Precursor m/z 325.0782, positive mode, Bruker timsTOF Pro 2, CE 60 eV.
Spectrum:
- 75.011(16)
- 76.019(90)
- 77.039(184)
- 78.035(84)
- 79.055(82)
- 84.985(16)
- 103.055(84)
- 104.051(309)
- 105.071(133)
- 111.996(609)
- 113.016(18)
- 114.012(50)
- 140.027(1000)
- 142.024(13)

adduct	[M+H]+
precursor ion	C15H18ClN2O2S+
formula	C15H17ClN2O2S
rdbe	8
groups	sulfonamide; benzene ring; pyridine; aryl chloride
smiles	Cc1ccc(S(=O)(=O)NC(C)c2ccc(Cl)cn2)c(C)c1
name	N-[(1R)-1-(5-chloropyridin-2-yl)ethyl]-2,4-dimethylbenzene-1-sulfonamide
